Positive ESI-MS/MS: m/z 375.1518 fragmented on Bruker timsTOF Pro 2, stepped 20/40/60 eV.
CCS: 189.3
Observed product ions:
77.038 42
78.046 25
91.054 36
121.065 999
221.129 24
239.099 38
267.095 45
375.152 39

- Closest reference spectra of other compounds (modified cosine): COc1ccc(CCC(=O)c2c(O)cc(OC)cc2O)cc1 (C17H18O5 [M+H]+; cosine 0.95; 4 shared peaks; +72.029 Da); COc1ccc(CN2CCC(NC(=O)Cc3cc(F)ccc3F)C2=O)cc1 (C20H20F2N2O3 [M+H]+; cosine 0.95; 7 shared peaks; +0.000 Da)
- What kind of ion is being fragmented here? [M+H]+
- Formula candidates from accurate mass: C20H20F2N2O3 (+0.9 ppm), C9H24Cl2N10O2 (-4.1 ppm), C13H31N2O4PS2 (-4.7 ppm), C13H17F3N8O2 (+5.0 ppm), C14H31ClN2O3S2 (-5.2 ppm); 101 CHNOPSFCl formulas within 10 ppm
- Candidate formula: C20H20F2N2O3
- Propose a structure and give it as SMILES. COc1ccc(CN2CCC(NC(=O)Cc3cccc(F)c3F)C2=O)cc1
- State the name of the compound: 2-(2,3-difluorophenyl)-N-{1-[(4-methoxyphenyl)methyl]-2-oxopyrrolidin-3-yl}acetamide
